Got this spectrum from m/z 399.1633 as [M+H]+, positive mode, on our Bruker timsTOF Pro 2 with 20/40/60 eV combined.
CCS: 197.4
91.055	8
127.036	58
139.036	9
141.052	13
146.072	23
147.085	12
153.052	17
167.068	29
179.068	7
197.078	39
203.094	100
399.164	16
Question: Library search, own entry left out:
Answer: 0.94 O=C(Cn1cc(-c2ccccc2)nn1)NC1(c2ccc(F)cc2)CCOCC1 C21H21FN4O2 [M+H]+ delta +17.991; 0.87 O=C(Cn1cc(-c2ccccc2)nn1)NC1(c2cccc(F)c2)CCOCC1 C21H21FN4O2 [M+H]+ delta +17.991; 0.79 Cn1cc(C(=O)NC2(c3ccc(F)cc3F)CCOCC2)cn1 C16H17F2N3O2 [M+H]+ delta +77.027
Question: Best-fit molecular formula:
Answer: C21H20F2N4O2
Question: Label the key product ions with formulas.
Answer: 197.078 C11H11F2O+, 167.068 C10H9F2+, 153.052 C9H7F2+, 141.052 C8H7F2+, 127.036 C7H5F2+
Question: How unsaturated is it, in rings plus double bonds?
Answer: 13
Question: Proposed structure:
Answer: O=C(Cn1cc(-c2ccccc2)nn1)NC1(c2ccc(F)cc2F)CCOCC1
